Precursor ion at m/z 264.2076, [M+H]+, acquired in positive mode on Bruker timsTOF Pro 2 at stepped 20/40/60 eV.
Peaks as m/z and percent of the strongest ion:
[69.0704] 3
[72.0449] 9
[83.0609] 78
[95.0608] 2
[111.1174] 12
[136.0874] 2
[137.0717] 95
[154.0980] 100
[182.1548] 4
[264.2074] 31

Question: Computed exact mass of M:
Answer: 263.1998
Question: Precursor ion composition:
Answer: C15H26N3O+
Question: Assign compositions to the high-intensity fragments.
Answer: 154.0980 C7H12N3O+, 137.0717 C7H9N2O+, 111.1174 C8H15+, 83.0609 C4H7N2+, 72.0449 C3H6NO+
Question: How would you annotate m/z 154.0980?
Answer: C7H12N3O+
Question: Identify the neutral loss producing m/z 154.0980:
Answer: C8H14
Question: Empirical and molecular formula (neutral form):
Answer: C15H25N3O
Question: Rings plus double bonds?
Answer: 5
Question: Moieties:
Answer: amide, pyrazole
Question: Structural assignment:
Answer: Cc1cnn(CCC(=O)NC2(C)CCCCCC2)c1
